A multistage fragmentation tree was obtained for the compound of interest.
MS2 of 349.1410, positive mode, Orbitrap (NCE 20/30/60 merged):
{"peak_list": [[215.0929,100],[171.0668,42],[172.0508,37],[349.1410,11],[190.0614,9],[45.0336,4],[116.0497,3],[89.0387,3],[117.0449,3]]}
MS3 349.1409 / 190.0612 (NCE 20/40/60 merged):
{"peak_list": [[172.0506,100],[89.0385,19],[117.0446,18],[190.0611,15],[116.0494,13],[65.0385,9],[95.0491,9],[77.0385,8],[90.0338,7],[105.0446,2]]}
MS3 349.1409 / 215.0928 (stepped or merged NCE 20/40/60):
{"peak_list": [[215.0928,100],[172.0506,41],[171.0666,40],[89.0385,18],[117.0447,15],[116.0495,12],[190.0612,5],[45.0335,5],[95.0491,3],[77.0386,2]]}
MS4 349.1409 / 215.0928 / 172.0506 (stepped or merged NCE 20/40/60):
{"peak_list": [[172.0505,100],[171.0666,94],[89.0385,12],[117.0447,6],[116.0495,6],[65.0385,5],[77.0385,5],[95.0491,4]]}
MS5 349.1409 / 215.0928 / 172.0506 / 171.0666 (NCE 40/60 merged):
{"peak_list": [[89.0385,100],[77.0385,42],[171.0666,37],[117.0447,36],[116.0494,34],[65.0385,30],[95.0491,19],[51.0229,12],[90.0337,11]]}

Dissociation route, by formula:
C18H17N6O2+, minus C7H6N2O gives C11H11N4O+, minus C2H5N gives C9H6N3O+
adduct	[M+H]+
formula	C18H16N6O2
smiles	C(=O)(NCCn1cc(-c2ccco2)cn1)c1cnn(-c2ccccc2)n1
